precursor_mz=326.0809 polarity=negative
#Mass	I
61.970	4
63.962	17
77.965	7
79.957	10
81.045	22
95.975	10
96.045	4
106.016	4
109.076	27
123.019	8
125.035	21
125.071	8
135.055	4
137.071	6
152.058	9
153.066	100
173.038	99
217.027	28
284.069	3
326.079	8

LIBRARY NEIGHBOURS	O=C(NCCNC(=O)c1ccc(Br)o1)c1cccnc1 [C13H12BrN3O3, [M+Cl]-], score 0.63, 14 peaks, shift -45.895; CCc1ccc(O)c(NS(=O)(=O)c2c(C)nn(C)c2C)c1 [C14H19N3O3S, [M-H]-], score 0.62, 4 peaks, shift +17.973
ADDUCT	[M-H]-
FORMULA	C13H17N3O5S
FRAGMENTS	217.027 C7H9N2O4S-; 173.038 C6H9N2O2S-; 153.066 C7H9N2O2-
SMILES	CCN1C=C(C(=O)OCc2c(C)noc2C)C(C)=NS1(=O)=O
NAME	(3,5-DIMETHYL-4-ISOXAZOLYL)METHYL 2-ETHYL-5-METHYL-2H-1,2,6-THIADIAZINE-4-CARBOXYLATE 1,1-DIOXIDE
INSTRUMENT	Orbitrap ID-X
COLLISION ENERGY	NCE 30
